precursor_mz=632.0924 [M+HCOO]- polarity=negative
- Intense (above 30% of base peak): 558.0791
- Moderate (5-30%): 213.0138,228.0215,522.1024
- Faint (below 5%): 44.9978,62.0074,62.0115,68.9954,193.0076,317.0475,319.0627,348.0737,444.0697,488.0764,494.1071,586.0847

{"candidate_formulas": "C28H16ClF6N5O (-1.0 ppm), C29H23ClN5O3PS (-1.0 ppm), C18H25ClF6N5O4PS (-2.7 ppm), C15H29F4NO14S2 (-4.0 ppm), C19H25NO20 (-4.8 ppm); 421 CHNOPSFCl formulas within 5 ppm", "formula": "C28H16ClF6N5O", "class": "Organooxygen compounds / Carbonyl compounds", "smiles": "O=C(c1ccccc1Cl)c1cccnc1-c1nnn(Cc2cc(C(F)(F)F)cc(C(F)(F)F)c2)c1-c1ccncc1", "name": "Tradipitant", "instrument": "Orbitrap ID-X", "collision_energy": "NCE 15/20/60 merged"}
